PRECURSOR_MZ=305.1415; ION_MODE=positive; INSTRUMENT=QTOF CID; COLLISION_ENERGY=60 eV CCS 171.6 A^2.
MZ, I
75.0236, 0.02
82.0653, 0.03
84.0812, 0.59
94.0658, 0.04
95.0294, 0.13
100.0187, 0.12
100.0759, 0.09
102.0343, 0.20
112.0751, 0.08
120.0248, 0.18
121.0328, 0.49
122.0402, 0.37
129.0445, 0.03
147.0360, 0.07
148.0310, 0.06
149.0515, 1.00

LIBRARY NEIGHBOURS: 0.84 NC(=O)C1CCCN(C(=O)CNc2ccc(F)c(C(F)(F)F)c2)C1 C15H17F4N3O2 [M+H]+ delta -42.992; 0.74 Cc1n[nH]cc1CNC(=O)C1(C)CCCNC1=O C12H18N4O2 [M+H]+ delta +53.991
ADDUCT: [M+H]+
FORMULA: C15H17FN4O2
FRAGMENTS: 149.0515 C8H6FN2+, 122.0402 C7H5FN+, 121.0328 C7H4FN+, 102.0343 C7H4N+, 84.0812 C5H10N+
DIAGNOSTIC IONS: 84.0812 = tetrahydropyridinium (piperidine type)
SMILES: N#Cc1cc(NCC(=O)N2CCCC(C(N)=O)C2)ccc1F
